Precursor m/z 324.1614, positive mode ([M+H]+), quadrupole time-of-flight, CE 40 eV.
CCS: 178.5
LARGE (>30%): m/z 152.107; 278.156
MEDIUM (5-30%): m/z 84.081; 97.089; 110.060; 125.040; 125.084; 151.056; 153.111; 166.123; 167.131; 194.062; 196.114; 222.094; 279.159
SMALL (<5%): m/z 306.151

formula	C17H22FNO4
groups	carboxylic acid; amide; benzene ring; piperidine; aryl fluoride
smiles	c1cc(OC2CCN(C(=O)CC(C)CC(=O)O)CC2)ccc1F
